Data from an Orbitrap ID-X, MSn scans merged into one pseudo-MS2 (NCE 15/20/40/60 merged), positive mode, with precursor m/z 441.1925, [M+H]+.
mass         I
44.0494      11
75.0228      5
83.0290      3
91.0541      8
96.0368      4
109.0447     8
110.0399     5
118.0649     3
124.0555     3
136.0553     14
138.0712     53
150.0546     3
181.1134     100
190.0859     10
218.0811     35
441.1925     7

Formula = C23H25FN4O4
Smiles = O1CCOc2ccc(N3CC(NC(=O)N4CCN(c5ccc(F)cc5)CC4)CC3=O)cc21
